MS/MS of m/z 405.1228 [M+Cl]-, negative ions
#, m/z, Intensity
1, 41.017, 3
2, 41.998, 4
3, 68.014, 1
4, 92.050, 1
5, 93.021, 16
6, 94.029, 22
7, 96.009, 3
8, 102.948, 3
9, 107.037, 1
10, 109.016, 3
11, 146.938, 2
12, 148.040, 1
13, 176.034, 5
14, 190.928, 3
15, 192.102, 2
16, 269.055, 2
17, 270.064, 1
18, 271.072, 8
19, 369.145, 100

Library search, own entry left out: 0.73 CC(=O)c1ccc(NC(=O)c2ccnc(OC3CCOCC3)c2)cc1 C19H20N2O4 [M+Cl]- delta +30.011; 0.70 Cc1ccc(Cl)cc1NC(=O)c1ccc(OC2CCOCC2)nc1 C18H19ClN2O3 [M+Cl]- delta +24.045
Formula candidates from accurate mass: C11H24F2N8S2 (+0.2 ppm), C21H26N2S2 (-0.9 ppm), C20H22N2O5 (+1.4 ppm), C19H27ClO5 (-3.5 ppm); 40 CHNOPSFCl formulas within 5 ppm
Molecular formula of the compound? C20H22N2O5
Characteristic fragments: 41.998 = cyanate
Can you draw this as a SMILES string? COC(=O)c1ccc(NC(=O)c2ccnc(OCC3CCOCC3)c2)cc1
MS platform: Orbitrap ID-X
CE: NCE 15/20/60 merged
